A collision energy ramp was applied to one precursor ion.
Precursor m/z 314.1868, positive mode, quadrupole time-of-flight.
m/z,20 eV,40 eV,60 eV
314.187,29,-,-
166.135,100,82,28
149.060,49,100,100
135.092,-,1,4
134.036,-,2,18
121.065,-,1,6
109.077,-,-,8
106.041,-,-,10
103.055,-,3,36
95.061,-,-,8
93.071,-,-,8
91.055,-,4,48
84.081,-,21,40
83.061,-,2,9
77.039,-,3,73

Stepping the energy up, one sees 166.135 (C9H16N3+) lose its lead to 149.060 (C9H9O2+).
ADDUCT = [M+H]+
FRAGMENTS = 166.135 C9H16N3+; 149.060 C9H9O2+; 103.055 C8H7+; 91.055 C7H7+; 84.081 C5H10N+; 77.039 C6H5+
FORMULA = C18H23N3O2
NAME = 5-ethyl-2-[4-(1-methyl-1H-pyrazol-5-yl)piperidine-1-carbonyl]phenol
SMILES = C1CN(C(=O)c2ccc(CC)cc2O)CCC1c1ccnn1C
